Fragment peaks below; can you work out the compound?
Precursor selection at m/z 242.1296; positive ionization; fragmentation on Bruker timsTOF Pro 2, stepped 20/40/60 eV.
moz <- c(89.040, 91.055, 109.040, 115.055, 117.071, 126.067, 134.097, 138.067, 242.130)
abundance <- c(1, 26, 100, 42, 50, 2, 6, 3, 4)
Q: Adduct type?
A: [M+H]+
Q: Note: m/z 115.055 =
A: C9H7+
Q: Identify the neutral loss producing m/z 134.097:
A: C5H4N2O
Q: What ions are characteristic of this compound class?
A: 91.055 = benzyl/tropylium
Q: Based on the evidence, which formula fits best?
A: C14H15N3O
Q: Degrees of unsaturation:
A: 9
Q: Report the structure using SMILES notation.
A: C1(CNC(=O)c2cc(C)n[nH]2)Cc2ccccc21
